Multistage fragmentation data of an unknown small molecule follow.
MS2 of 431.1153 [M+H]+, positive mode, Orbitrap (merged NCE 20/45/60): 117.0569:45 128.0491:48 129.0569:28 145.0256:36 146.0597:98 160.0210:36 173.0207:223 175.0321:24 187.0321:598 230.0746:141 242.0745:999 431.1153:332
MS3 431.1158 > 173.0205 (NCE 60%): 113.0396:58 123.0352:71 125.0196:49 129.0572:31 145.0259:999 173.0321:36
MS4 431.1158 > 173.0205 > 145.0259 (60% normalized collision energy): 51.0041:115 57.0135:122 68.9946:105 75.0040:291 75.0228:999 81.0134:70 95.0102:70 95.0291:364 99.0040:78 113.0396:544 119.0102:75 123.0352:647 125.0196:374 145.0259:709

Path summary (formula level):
C21H18F3N4OS+ -(C13H14N4S)-> C8H4F3O+ -(CO)-> C7H4F3+
Anyone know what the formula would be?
C21H17F3N4OS
Which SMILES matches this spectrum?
C(F)(F)(F)c1ccc(C(=O)NCc2c(-c3ccccc3)nc3sc(CC)nn23)cc1
Assigned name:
N-({2-ETHYL-6-PHENYLIMIDAZO[2,1-B][1,3,4]THIADIAZOL-5-YL}METHYL)-4-(TRIFLUOROMETHYL)BENZAMIDE
